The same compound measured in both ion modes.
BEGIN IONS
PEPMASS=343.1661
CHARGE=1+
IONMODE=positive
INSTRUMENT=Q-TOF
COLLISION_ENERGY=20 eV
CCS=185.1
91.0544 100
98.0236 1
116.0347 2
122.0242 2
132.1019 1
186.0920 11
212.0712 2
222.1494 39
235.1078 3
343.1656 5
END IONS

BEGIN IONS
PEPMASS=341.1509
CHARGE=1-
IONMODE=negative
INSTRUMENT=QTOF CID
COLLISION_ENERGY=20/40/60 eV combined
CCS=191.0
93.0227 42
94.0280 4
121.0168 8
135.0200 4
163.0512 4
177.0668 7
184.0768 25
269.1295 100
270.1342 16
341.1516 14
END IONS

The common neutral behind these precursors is 342.1588 from 343.1661 as [M+H]+; 342.1582 from 341.1509 as [M-H]-.
formula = C19H22N2O4
fragments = from the [M+H]+ precursor, 186.0920 C12H12NO+, 91.0544 C7H7+
smiles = CC(C)N(CCC(=O)O)C(=O)c1ccc(OCc2ccccc2)nc1
